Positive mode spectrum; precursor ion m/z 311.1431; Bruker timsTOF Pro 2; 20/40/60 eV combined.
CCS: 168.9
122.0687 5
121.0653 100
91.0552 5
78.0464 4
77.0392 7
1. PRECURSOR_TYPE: [M+H-CH3OH]+
2. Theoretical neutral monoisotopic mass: 342.1613
3. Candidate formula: C16H26N2O4S
4. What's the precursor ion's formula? C15H23N2O3S+
5. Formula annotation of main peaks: 121.0653 C8H9O+, 91.0552 C7H7+, 78.0464 C6H6+, 77.0392 C6H5+
6. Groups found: methoxy, tertiary amine, sulfonamide, benzene ring
7. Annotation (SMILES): COCCS(=O)(=O)N1CCCN(Cc2ccc(OC)cc2)CC1
